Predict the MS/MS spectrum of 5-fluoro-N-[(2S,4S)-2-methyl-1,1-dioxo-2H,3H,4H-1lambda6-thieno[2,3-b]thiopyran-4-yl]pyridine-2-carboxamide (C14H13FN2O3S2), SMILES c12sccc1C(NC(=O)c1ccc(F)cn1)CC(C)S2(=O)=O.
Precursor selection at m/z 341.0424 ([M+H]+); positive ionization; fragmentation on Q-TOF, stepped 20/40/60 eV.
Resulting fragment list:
96.0248  361 (C5H3FN+)
124.0200  414 (C6H3FNO+)
135.0269  731
136.0346  999 (C8H8S+)
137.0423  671 (C8H9S+)
139.9753  185 (C6H4S2+)
141.0466  694 (C6H6FN2O+)
156.9784  267
Collision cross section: 171.4
